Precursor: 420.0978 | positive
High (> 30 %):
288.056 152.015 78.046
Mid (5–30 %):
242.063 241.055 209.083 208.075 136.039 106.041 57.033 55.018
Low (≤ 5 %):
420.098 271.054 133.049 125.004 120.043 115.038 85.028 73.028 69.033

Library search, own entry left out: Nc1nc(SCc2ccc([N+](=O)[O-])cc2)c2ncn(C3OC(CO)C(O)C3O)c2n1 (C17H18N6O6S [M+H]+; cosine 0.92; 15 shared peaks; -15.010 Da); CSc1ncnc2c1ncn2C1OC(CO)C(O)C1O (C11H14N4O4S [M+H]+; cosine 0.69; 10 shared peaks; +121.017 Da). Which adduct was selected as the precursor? [M+H]+. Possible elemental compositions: C18H27ClNO2PS2 (-1.0 ppm), C13H13F4N9OS (+1.3 ppm), C17H17N5O6S (+1.4 ppm), C12H18ClF4N7OS (-3.1 ppm); 121 CHNOPSFCl formulas within 5 ppm. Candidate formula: C17H17N5O6S. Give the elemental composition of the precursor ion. C17H18N5O6S+. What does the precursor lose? C5H8O4 (an anhydropentose) to 288.056. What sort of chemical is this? Nucleosides, nucleotides, and analogues / Purine nucleosides. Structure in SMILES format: O=[N+]([O-])c1ccc(CSc2ncnc3c2ncn3C2OC(CO)C(O)C2O)cc1. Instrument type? Orbitrap ID-X. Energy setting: NCE 20/30/60 merged.
